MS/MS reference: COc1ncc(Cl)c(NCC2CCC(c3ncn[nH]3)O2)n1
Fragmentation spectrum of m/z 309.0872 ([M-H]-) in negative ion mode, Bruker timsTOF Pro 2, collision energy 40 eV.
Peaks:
+++ (above 30% of base peak): 108.0573 [C5H6N3-] 158.0134 [C5H5ClN3O-]
++ (5-30%): 107.0130
+ (below 5%): 143.9969 [C4H3ClN3O-] 184.0282 [C7H7ClN3O-] 200.0237 [C7H7ClN3O2-] 210.0445 [C9H9ClN3O-] 226.0401 [C9H9ClN3O2-]
